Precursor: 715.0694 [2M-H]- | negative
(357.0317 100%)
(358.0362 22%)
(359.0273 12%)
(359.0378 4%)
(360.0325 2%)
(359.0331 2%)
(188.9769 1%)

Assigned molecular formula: C14H15ClN2O5S. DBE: 8. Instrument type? Bruker timsTOF Pro 2. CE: 20 eV. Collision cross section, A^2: 244.0.
